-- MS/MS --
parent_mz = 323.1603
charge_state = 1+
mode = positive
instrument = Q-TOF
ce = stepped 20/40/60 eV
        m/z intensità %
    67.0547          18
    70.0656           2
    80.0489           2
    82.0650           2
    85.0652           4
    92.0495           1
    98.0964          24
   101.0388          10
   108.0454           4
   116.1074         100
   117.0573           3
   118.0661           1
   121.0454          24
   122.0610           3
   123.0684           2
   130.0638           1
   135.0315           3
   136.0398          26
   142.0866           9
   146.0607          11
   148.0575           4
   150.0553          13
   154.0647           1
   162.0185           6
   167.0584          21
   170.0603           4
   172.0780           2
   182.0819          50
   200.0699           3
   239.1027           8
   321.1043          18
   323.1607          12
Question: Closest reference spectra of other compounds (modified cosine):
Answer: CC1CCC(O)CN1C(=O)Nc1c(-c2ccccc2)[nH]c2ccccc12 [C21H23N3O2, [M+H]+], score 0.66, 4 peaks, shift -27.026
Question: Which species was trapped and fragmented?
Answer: [M+H]+
Question: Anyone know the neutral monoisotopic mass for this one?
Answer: 322.1529
Question: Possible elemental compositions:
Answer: C16H22N2O5 (+0.5 ppm), C17H26N2S2 (-2.2 ppm), C19H27ClS (+2.6 ppm), C15H23N4O2P (-8.8 ppm); 38 CHNOPSFCl formulas within 10 ppm
Question: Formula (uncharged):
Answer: C16H22N2O5
Question: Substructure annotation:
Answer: ester, alcohol, methoxy, urea, benzene ring
Question: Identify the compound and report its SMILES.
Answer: COC(=O)c1ccc(NC(=O)N(C)C2(CO)CCC2)c(OC)c1
